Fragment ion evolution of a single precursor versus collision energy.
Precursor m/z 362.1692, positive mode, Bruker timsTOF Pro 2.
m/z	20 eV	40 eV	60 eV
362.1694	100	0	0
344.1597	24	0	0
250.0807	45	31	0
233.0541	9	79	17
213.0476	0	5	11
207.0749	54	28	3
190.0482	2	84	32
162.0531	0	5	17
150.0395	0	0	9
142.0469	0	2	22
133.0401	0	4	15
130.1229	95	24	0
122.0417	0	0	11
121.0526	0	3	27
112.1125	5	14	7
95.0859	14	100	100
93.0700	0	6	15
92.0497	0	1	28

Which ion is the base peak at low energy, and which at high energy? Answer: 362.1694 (C16H23F3N3O3+) and 95.0859 (C7H11+), respectively.
{"adduct": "[M+H]+", "formula": "C16H22F3N3O3", "name": "3-[2-(hydroxymethyl)cyclohexyl]-1-{[2-(2,2,2-trifluoroethoxy)pyridin-4-yl]methyl}urea", "smiles": "O=C(NCc1ccnc(OCC(F)(F)F)c1)NC1CCCCC1CO"}
